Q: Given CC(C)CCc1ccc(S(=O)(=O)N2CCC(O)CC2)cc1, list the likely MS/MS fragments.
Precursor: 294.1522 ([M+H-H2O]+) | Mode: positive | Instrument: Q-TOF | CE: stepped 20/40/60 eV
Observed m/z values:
65.0388 32 C5H5+
68.0499 27 C4H6N+
77.0385 20 C6H5+
79.0552 24 C6H7+
82.0653 112 C5H8N+
91.0544 999 C7H7+
105.0700 86 C8H9+
117.0697 21
147.1176 354 C11H15+
211.0796 843 C11H15O2S+
213.0725 43
240.1061 289 C12H18NO2S+
294.1525 253 C16H24NO2S+
